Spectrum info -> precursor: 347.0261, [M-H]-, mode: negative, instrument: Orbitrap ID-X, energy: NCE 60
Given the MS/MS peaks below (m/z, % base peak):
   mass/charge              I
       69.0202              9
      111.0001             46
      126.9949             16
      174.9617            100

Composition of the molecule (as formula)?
C16H13ClN2O3S
Structure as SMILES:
c1ccc(C)c(-c2noc(CS(=O)(=O)c3ccc(Cl)cc3)n2)c1
